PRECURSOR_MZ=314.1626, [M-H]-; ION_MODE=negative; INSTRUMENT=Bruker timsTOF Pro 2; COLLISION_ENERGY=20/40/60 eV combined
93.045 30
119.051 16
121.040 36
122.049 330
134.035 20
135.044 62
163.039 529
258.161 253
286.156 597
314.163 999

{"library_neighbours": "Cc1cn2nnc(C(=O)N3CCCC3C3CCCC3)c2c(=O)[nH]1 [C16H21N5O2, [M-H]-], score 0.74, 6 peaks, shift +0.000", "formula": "C16H21N5O2", "rdbe": "9", "name": "N-(1-{bicyclo[2.2.1]heptan-2-yl}ethyl)-6-methyl-4-oxo-4H,5H-[1,2,3]triazolo[1,5-a]pyrazine-3-carboxamide", "smiles": "Cc1cn2nnc(C(=O)NC(C)C3CC4CCC3C4)c2c(=O)[nH]1"}
